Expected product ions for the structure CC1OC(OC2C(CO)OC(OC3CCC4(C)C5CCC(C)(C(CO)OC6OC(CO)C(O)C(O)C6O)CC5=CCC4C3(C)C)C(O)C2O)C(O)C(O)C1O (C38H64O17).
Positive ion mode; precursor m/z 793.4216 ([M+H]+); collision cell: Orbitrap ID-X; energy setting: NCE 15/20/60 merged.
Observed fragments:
85.028:35 [C4H5O2+]|129.054:28 [C6H9O3+]|147.065:23 [C6H11O4+]
269.227:21 [C20H29+]|287.237:39 [C20H31O+]|305.248:100 [C20H33O2+]
309.118:36 [C12H21O9+]|323.258:82 [C20H35O3+]
